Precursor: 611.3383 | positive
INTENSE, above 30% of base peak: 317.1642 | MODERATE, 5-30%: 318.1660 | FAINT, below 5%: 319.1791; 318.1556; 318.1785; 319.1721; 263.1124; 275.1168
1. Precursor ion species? [2M+Na]+
2. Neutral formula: C16H23FN2O2
3. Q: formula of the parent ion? C32H46F2N4NaO4+
4. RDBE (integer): 6
5. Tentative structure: CC(C)N(C)CC(=O)Nc1ccc(F)cc1OCC1CC1
6. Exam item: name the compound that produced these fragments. N-[2-(cyclopropylmethoxy)-4-fluorophenyl]-2-[methyl(propan-2-yl)amino]acetamide
7. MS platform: Bruker timsTOF Pro 2
8. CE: 40 eV
9. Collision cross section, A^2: 249.6
